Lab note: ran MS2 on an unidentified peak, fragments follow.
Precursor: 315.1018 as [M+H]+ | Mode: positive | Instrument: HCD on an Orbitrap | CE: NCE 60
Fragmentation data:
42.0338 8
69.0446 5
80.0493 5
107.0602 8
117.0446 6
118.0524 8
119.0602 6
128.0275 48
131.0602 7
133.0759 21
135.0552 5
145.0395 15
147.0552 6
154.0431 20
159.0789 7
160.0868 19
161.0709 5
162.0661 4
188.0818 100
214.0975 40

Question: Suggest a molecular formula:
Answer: C14H14N6OS
Question: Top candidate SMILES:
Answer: n1csc(N2CCN(c3ccc(-c4ccco4)nn3)CC2)n1
